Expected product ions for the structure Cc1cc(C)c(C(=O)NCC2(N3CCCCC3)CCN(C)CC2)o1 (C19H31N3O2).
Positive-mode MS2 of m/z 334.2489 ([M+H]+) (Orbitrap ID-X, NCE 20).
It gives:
249.160 / 100 C14H21N2O2+
334.249 / 13 C19H32N3O2+
206.118 / 10 C12H16NO2+
110.096 / 5 C7H12N+
